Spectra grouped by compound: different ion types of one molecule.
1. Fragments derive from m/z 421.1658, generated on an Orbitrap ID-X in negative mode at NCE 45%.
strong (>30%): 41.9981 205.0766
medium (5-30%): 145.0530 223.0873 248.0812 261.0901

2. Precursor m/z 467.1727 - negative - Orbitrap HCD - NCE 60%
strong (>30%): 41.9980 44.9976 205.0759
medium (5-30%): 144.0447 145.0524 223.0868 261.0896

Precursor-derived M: 422.1731 from 421.1658 as [M-H]-, 422.1745 from 467.1727 as [M+HCOO]-.
- Assigned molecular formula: C26H22N4O2
- Peak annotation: from the [M+HCOO]- precursor, 41.9980 CNO-
- Name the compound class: Quinolines and derivatives
- Top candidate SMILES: COc1ccc2[nH]cc(CCNC(=O)c3cc(-c4ccccn4)nc4ccccc34)c2c1
- Putative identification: N-[2-(5-METHOXY-1H-INDOL-3-YL)ETHYL]-2-(PYRIDIN-2-YL)QUINOLINE-4-CARBOXAMIDE
